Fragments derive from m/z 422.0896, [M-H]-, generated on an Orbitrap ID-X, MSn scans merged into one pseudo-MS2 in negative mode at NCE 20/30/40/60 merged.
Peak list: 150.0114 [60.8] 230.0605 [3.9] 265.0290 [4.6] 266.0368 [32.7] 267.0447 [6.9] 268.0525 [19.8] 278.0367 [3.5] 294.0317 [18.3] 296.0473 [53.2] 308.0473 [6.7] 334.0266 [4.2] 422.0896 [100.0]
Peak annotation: 230.0605 C16H8NO-, 150.0114 C8H5ClN-
Proposed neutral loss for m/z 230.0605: C6H9ClN2O3
Formula: C22H18ClN3O4
Unsaturation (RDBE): 15
Structure, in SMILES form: CN1CC(=O)N2C(Cc3cc4c(cc3C2c2c[nH]c3ccc(Cl)cc23)OCO4)C1=O
